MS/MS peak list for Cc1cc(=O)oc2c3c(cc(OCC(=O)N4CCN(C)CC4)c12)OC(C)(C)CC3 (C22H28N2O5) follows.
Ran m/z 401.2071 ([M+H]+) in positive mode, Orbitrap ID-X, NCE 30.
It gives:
97.0755	46	C5H9N2+
98.0835	35	C5H10N2+
99.0912	89	C5H11N2+
101.1069	70	C5H13N2+
140.0939	80	C7H12N2O+
141.1019	64	C7H13N2O+
345.1439	80	C18H21N2O5+
401.2067	100	C22H29N2O5+
